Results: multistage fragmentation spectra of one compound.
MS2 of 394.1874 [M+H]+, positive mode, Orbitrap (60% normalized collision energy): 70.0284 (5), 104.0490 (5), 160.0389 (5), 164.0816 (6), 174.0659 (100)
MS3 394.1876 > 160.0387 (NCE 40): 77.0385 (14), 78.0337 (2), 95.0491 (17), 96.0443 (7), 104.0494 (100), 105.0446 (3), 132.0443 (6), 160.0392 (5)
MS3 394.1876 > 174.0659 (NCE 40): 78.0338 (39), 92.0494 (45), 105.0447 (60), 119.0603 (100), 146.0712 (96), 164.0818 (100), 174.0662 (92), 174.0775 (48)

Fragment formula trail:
C21H24N5O3+ -(C12H18N4O)-> C9H6NO2+
C21H24N5O3+ -(C12H16N2O2)-> C9H8N3O+
Molecular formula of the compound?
C21H23N5O3
Tentative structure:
Cc1c(NC(=O)c2cnc3c(c2)c(C)nn3C)cccc1C(=O)N1CCOCC1
